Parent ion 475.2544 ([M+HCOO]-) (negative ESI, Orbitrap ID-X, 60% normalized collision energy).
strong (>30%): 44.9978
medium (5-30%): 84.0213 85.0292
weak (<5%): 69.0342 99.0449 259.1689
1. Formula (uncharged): C22H38O8
2. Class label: Carbohydrates and carbohydrate conjugates
3. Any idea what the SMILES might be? COC1OC(OC)C(O)(CCC2(C)C(C)CCC3(C)C2CC(O)C(O)C32CO2)C1O
